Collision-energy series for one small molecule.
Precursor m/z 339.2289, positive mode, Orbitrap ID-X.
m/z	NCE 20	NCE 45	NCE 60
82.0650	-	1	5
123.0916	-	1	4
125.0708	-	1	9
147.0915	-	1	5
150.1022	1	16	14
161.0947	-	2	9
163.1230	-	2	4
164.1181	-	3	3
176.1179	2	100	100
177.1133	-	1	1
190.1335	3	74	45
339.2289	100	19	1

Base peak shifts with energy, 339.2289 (C19H27N6+) first, then 176.1179 (C10H14N3+) at the top of the ramp.
Q: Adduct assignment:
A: [M+H]+
Q: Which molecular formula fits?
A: C19H26N6
Q: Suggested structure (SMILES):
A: Cc1cc(C)nc(N2CCN(c3nc(C4CC4)nc(C)c3C)CC2)n1
Q: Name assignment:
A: 2-cyclopropyl-4-[4-(4,6-dimethylpyrimidin-2-yl)piperazin-1-yl]-5,6-dimethylpyrimidine
